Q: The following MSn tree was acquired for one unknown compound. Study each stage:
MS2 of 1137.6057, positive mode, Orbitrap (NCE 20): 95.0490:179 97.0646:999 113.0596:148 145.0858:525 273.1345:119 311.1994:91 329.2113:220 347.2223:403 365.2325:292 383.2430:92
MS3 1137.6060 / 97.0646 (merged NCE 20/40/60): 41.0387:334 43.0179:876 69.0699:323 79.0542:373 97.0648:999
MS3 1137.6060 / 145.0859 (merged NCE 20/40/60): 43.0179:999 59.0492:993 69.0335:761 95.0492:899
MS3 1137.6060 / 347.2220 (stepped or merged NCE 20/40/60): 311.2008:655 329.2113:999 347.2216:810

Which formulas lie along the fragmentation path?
C55H93O24+, minus C34H62O20 gives C21H31O4+
- What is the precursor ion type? [M+H]+
- So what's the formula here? C55H92O24
- Identify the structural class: Steroids and steroid derivatives / Steroidal glycosides
- SMILES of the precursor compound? COC1CC(OC2CCC3(C)C(=CCC4(O)C3C(O)C(O)C3(C)C(C(C)O)CCC43O)C2)OC(C)C1OC1CC(OC)C(OC2CC(OC)C(OC3OC(C)C(OC4OC(CO)C(O)C(O)C4O)C(OC)C3O)C(C)O2)C(C)O1
- Source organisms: Hoya carnosa
